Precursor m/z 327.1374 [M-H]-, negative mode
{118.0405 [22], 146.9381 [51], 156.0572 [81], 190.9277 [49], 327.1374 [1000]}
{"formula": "C16H17FN6O", "smiles": "Cc1nc(N(C)CC2CN(c3ccc(C#N)cn3)C2)[nH]c(=O)c1F", "instrument": "Orbitrap ID-X", "collision_energy": "NCE 20"}
